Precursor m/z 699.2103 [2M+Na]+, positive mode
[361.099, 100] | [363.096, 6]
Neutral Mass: 338.1100
Formula: C16H19FN2O3S
Instrument: Bruker timsTOF Pro 2
Collision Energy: 20/40/60 eV combined
Ccs: 238.4
